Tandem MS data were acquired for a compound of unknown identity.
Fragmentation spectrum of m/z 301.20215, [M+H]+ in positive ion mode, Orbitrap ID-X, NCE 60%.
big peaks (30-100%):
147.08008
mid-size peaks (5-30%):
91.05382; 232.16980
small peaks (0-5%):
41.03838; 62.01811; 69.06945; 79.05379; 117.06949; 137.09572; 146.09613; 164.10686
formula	C17H24N4O
smiles	CCCc1ccc(C(=O)NC(Cn2ccnn2)C(C)C)cc1
